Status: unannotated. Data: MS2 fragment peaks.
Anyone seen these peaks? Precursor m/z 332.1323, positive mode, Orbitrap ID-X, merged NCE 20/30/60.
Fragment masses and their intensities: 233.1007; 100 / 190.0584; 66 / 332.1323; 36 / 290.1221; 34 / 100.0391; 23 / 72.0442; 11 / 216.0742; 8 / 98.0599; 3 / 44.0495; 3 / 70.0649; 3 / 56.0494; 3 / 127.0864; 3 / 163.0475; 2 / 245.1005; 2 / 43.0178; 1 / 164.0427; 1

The [M+H]+ assignment implies a neutral mass of 332.1323 - 1.0073 = 331.1250 Da.
24 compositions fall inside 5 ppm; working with C13H16F3N5O2 (-1.8 ppm; RDBE 7).
The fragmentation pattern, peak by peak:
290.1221 C11H15F3N5O+, loss of ketene (C2H2O)
233.1007 C9H12F3N4+, loss of C4H5NO2
216.0742 C9H9F3N3+, loss of C4H8N2O2
190.0584 C7H7F3N3+, loss of C6H10N2O2
100.0391 C4H6NO2+, loss of C9H11F3N4
98.0599 C5H8NO+, loss of C8H9F3N4O
72.0442 C3H6NO+, loss of C10H11F3N4O
Possible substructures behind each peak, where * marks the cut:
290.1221 *NCC(=O)N1CCN(c2cc(C(F)(F)F)ncn2)CC1
233.1007 *N1CCN(c2cc(C(F)(F)F)ncn2)CC1
216.0742 *CCN(CC*)c1cc(C(F)(F)F)ncn1
100.0391 *C(=O)CNC(C)=O
With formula C13H16F3N5O2, the structure that explains the spectrum is CC(=O)NCC(=O)N1CCN(c2cc(C(F)(F)F)ncn2)CC1.
